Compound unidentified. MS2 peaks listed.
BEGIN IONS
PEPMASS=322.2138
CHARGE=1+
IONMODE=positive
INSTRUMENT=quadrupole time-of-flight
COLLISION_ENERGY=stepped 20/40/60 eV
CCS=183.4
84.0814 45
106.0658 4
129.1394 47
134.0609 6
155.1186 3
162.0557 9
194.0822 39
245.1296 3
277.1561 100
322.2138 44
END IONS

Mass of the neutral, [M+H]+ basis: 322.2138 - 1.0073 = 321.2065 Da
10 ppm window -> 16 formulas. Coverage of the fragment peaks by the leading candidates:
C17H27N3O3 +4.0 ppm, 99%
C15H29F2N3S +4.7 ppm, 90%
C12H28ClN7O +6.7 ppm, 79%
m/z 162.0557 fits C9H8NO2+ from C17H27N3O3 but has no sub-formula in C15H29F2N3S.
The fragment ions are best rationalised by C17H27N3O3 (delta +4.0 ppm, RDBE 6).
So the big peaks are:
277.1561 C15H21N2O3+, loss of dimethylamine or ethylamine (C2H7N)
194.0822 C10H12NO3+, loss of C7H16N2
162.0557 C9H8NO2+, loss of C8H20N2O
134.0609 C8H8NO+, loss of C9H20N2O2
129.1394 C7H17N2+, loss of C10H11NO3
106.0658 C7H8N+, loss of C10H20N2O3
84.0814 C5H10N+, loss of C12H18N2O3
It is methyl 5-{2-[(dimethylamino)methyl]pyrrolidine-1-carbonyl}-2-ethyl-4-methyl-1H-pyrrole-3-carboxylate, C17H27N3O3; SMILES string CCc1[nH]c(C(=O)N2CCCC2CN(C)C)c(C)c1C(=O)OC.
